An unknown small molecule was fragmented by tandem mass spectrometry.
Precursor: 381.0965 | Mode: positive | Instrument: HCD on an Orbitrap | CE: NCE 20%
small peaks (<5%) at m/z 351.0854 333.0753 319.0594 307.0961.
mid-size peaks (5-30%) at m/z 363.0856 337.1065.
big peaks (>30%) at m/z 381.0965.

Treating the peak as [M+H]+ leaves a neutral of 381.0965 - 1.0073 = 380.0892 Da.
There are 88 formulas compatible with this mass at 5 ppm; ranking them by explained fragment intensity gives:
C11H14F2N6O7 +0.1 ppm, 100%
C12H26FO6PS2 -0.1 ppm, 100%
C13H17F5O7 -0.6 ppm, 100%
C13H20N2O9S +0.7 ppm, 100%
C21H16O7 -1.0 ppm, 100%
Tied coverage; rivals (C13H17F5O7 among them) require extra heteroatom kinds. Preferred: C21H16O7, -1.0 ppm, RDBE 14.
Which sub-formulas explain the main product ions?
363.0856 C21H15O6+, loss of water (H2O)
351.0854 C20H15O6+, loss of formaldehyde (CH2O)
337.1065 C20H17O5+, loss of carbon dioxide (CO2)
333.0753 C20H13O5+, loss of CH4O2
Biosynthetic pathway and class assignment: Shikimates and Phenylpropanoids > Lignans > Arylnaphthalene and aryltetralin lignans
Name: Diphyllin; Formula: C21H16O7; SMILES: COc1cc2c(O)c3c(c(-c4ccc5c(c4)OCO5)c2cc1OC)C(=O)OC3
